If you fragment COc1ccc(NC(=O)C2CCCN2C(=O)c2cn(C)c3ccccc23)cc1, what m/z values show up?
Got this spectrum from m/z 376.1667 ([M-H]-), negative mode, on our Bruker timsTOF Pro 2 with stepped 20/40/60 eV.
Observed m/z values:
{"masses": [106.030, 107.038, 122.061, 134.025, 225.067, 227.119, 253.098, 376.167],
 "heights": [11, 71, 18, 81, 22, 10, 100, 57],
 "ann": ["C6H4NO-", "C6H5NO-", "C7H8NO-", "C7H4NO2-", "C13H9N2O2-", "C14H15N2O-", "C15H13N2O2-", "C22H22N3O3-"]}
